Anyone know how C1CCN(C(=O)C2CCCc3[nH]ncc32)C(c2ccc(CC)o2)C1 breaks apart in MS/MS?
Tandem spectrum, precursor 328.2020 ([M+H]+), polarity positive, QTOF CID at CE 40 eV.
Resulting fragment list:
mz,intensity
77.0386,25
84.0813,210
93.0705,25
94.0652,61
105.0698,24
107.0862,24
109.0658,54
118.0651,37
120.0445,27
121.0765,999
130.0779,21
133.0889,108
145.1013,36
148.1127,90
149.0710,30
163.1128,272
Collision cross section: 178.8
